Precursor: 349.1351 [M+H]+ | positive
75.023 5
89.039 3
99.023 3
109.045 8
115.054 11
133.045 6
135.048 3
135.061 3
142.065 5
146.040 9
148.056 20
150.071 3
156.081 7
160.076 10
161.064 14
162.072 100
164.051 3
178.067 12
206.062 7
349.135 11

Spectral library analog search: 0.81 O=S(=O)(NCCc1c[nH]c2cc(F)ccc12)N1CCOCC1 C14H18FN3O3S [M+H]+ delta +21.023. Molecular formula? C21H17FN2O2. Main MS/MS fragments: 162.072 C10H9FN+, 161.064 C10H8FN+, 148.056 C9H7FN+. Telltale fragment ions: 109.045 = fluorobenzyl. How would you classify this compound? Indoles and derivatives / Indolyl carboxylic acids and derivatives. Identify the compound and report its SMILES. Cc1c(Cc2ccc3ccccc3n2)c2cc(F)ccc2n1CC(=O)O. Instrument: Orbitrap ID-X, MSn scans merged into one pseudo-MS2. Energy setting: merged NCE 20/40/45/60.
